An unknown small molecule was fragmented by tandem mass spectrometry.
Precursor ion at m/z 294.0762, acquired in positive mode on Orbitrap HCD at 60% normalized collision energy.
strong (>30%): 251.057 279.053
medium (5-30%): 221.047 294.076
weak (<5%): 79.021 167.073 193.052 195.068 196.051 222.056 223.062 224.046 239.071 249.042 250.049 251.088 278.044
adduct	[M+H]+
formula	C17H11NO4
class	Alkaloids and derivatives / Aristolactams
smiles	COc1cccc2c1cc1c3c(cc4c(c32)OCO4)C(=O)N1
name	Aristololactam
main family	Aristolochiaceae
